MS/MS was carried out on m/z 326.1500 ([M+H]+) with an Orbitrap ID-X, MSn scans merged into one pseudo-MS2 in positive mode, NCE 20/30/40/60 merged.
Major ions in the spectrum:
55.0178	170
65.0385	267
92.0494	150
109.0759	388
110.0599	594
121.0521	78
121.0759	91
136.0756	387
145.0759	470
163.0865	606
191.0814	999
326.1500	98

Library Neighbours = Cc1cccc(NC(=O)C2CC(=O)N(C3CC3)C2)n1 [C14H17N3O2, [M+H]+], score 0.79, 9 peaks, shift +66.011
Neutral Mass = 325.1426
Formula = C18H19N3O3
Name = 1-(4-methoxyphenyl)-N-(4-methylpyridin-2-yl)-5-oxopyrrolidine-3-carboxamide
Smiles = COc1ccc(N2CC(C(=O)Nc3cc(C)ccn3)CC2=O)cc1
